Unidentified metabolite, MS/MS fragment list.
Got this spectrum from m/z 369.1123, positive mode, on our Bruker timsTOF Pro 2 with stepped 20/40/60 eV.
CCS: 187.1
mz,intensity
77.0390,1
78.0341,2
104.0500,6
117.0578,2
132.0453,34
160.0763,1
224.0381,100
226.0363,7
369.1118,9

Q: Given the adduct [M+H]+, what is the neutral mass? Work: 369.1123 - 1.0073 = 368.1050 Da.
Accurate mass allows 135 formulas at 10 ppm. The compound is C16H20N2O6S (+2.2 ppm, 8 rings plus double bonds).
Fragment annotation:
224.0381 C10H10NO3S+, loss of C6H11NO3
132.0453 C8H6NO+, loss of C8H15NO5S
104.0500 C7H6N+, loss of C9H15NO6S
Our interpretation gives 2-{4-[4-(1,1-dioxo-1lambda6,2-thiazolidin-2-yl)benzoyl]morpholin-2-yl}acetic acid (C16H20N2O6S): O=C(O)CC1CN(C(=O)c2ccc(N3CCCS3(=O)=O)cc2)CCO1
